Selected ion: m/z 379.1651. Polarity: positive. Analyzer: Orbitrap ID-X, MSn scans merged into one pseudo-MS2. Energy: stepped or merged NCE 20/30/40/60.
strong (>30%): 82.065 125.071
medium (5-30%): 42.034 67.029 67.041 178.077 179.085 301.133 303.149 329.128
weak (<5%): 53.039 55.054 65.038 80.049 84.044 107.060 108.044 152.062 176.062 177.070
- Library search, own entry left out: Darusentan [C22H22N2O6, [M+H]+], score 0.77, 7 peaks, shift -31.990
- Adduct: [M+H]+
- Candidate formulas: C14H23F5N2O4 (+0.1 ppm), C22H22N2O4 (-0.4 ppm), C12H20F2N8O4 (+0.7 ppm), C16H31N2O2PS2 (+3.6 ppm), C25H21F3 (-4.5 ppm); 49 CHNOPSFCl formulas within 5 ppm
- Which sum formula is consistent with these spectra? C22H22N2O4
- Assign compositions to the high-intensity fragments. 303.149 C20H19N2O+, 301.133 C20H17N2O+, 179.085 C14H11+, 178.077 C14H10+, 125.071 C6H9N2O+
- Equivalents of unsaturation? 13
- Elucidated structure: COC(c1ccccc1)(c1ccccc1)C(Oc1nc(C)cc(C)n1)C(=O)O
- Identify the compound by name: Ambrisentan
